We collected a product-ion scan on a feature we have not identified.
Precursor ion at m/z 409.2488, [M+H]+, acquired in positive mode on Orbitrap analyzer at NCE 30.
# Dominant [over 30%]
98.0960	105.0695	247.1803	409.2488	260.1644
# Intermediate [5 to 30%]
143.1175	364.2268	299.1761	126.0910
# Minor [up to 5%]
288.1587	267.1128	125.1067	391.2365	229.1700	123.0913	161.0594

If [M+H]+ is correct, the neutral compound is 409.2488 - 1.0073 = 408.2415 Da.
Accurate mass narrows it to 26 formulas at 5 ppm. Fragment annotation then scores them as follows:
C25H32N2O3 +0.6 ppm, 100%
C18H32N8OS -1.1 ppm, 100%
C20H33ClN6O +2.7 ppm, 100%
Tied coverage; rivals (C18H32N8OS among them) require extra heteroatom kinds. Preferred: C25H32N2O3, +0.6 ppm, RDBE 11.
Explaining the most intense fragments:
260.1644 C16H22NO2+, loss of C9H11NO
247.1803 C15H23N2O+, loss of C10H10O2
143.1175 C7H15N2O+, loss of C18H18O2
105.0695 C8H9+, loss of C17H24N2O3
98.0960 C6H12N+, loss of C19H21NO3
The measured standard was 1-[3-(4-METHOXYPHENYL)PROPANOYL]-3-METHYL-N-[(2-METHYLPHENYL)METHYL]PIPERIDINE-3-CARBOXAMIDE (C25H32N2O3), SMILES COc1ccc(CCC(=O)N2CCCC(C)(C(=O)NCc3ccccc3C)C2)cc1.
